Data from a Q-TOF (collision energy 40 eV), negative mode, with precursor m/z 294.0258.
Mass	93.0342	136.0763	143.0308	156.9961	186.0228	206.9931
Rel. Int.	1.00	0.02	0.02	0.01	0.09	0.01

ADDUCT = [M-H]-
FORMULA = C10H11F2NO5S
NAME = 2-[N-methyl-2-(difluoromethoxy)benzenesulfonamido]acetic acid
SMILES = CN(CC(=O)O)S(=O)(=O)c1ccccc1OC(F)F
